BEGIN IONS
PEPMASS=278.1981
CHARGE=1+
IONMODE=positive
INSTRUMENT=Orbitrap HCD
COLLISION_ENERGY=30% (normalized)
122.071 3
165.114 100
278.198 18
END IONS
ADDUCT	[M+H]+
NEUTRAL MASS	277.1903
FORMULA	C14H23N5O
FRAGMENTS	165.114 C8H13N4+
SMILES	[nH]1ncnc1C1CCN(CC(=O)N2CCCCC2)CC1
